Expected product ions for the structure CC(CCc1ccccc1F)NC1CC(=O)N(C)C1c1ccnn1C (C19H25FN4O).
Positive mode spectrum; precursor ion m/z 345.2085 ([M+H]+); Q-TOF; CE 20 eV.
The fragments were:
95.061, 0.028; 109.046, 0.111 <C7H6F+>; 113.072, 0.057 <C5H9N2O+>; 138.104, 0.072; 164.083, 0.088 <C8H10N3O+>; 178.098, 0.039 <C9H12N3O+>; 195.125, 0.599 <C9H15N4O+>; 220.114, 0.178 <C13H15FNO+>; 263.156, 0.179 <C15H20FN2O+>; 314.167, 0.052 <C18H21FN3O+>; 345.209, 1.000 <C19H26FN4O+>
Ion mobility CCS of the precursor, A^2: 179.1
